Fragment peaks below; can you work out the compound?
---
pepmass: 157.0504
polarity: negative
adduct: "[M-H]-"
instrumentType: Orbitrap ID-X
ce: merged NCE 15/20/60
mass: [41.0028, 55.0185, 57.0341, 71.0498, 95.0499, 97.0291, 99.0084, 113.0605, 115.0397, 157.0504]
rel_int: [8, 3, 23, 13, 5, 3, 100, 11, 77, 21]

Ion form [M-H]-; neutral M computed as 157.0504 + 1.0073 = 158.0577.
Lone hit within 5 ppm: C7H10O4; error -1.5 ppm; RDBE 3.
Main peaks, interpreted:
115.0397 C5H7O3-, loss of C2H2O
113.0605 C6H9O2-, loss of carbon dioxide (CO2)
99.0084 C4H3O3-, loss of C3H6O
71.0498 C4H7O-, loss of C3H2O3
57.0341 C3H5O-, loss of C4H4O3
Assign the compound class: Organic acids and derivatives > Keto acids and derivatives > Medium-chain keto acids and derivatives
The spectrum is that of 4,6-DIOXOHEPTANOIC ACID, C7H10O4, SMILES CC(=O)CC(=O)CCC(=O)O.
